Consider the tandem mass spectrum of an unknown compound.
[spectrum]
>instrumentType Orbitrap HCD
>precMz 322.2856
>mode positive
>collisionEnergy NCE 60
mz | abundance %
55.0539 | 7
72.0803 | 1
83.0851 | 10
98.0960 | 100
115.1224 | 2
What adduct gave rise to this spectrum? [M+H]+. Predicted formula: C19H35N3O. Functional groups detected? amide; tertiary amine; piperidine; piperazine. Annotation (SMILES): CC1CN(C)CCN1CC1CCN(C(=O)CC2CCCC2)CC1.
